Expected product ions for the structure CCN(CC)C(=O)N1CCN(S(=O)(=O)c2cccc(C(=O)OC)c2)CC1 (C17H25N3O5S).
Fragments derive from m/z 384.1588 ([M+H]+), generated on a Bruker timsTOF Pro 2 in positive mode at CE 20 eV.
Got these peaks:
72.0446:8[C3H6NO+] 100.0764:100[C5H10NO+] 311.0697:5[C13H15N2O5S+] 384.1588:9[C17H26N3O5S+]
Collision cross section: 189.3
